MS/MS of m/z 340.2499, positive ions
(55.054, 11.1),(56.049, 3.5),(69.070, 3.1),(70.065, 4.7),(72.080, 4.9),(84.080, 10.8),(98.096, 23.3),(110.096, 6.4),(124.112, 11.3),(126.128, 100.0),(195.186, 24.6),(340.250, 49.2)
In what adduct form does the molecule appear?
[M+H]+
Uncharged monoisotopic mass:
339.2423
Formula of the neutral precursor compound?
C20H29N5
Molecule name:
4-[2-(5-PHENYL-4H-1,2,4-TRIAZOL-3-YL)PYRROLIDIN-1-YL]-1-PROPYLPIPERIDINE
What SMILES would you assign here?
CCCN1CCC(N2CCCC2c2nc(-c3ccccc3)n[nH]2)CC1
Instrument:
Orbitrap ID-X
Energy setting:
stepped or merged NCE 20/30/60
